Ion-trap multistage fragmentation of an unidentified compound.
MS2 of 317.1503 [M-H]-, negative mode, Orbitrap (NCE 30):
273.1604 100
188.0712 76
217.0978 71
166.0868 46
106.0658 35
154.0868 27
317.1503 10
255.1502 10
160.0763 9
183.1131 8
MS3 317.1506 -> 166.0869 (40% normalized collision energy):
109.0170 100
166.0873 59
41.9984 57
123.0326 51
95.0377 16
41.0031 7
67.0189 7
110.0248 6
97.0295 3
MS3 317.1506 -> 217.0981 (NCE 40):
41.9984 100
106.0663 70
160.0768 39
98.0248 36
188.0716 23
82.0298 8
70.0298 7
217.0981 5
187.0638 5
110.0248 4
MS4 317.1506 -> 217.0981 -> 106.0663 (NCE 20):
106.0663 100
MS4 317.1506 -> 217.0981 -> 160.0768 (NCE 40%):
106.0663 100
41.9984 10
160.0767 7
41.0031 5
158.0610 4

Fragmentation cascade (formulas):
C17H21N2O4- -(C8H9NO2)-> C9H12NO2-
C17H21N2O4- -(C5H8O2)-> C12H13N2O2- -(C5H5NO2)-> C7H8N-
C17H21N2O4- -(C5H8O2)-> C12H13N2O2- -(C2H3NO)-> C10H10NO-
What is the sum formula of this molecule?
C17H22N2O4
Assigned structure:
Cc1ccc(NC(=O)C2CC(=O)N(CC(C)C)C2)cc1C(=O)O
